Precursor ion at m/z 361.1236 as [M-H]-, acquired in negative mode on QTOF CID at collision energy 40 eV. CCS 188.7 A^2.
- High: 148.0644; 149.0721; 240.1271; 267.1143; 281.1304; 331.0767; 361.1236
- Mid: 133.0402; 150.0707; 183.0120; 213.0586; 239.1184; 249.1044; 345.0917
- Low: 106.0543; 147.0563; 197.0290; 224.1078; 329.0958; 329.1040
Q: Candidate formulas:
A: C12H28Cl2N4O2S (-0.3 ppm), C15H29ClF2OS2 (-2.1 ppm), C16H27O5PS (-2.2 ppm), C18H22N2O4S (+2.3 ppm), C11H23FN2O10 (-7.7 ppm); 104 CHNOPSFCl formulas within 10 ppm
Q: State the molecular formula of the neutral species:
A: C18H22N2O4S
Q: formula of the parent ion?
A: C18H21N2O4S-
Q: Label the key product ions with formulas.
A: 331.0767 C16H15N2O4S-; 149.0721 C8H9N2O-; 148.0644 C8H8N2O-
Q: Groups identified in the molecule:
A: amide, methoxy, aniline nitrogen, sulfonamide, benzene ring
Q: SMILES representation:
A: N(c1ccc(NC(C)=O)cc1)S(=O)(=O)c1cc(C(C)C)ccc1OC
